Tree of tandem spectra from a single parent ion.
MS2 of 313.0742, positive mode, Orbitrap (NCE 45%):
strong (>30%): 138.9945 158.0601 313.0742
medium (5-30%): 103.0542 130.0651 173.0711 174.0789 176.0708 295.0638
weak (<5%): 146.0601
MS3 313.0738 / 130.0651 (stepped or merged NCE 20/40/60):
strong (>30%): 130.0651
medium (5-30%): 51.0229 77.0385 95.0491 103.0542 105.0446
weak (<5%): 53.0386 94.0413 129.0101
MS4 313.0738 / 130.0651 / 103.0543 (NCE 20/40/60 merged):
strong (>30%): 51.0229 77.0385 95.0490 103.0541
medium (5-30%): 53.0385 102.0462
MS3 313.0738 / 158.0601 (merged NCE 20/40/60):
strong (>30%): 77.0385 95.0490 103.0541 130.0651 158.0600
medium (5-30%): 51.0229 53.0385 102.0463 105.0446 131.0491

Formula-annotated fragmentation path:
C17H14ClN2O2+, minus C8H6ClNO2 gives C9H8N+, minus CHN gives C8H7+
C17H14ClN2O2+, minus C7H6ClNO gives C10H8NO+
{"adduct": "[M+H]+", "formula": "C17H13ClN2O2", "smiles": "O=C(NCc1cncc(-c2ccco2)c1)c1cccc(Cl)c1"}
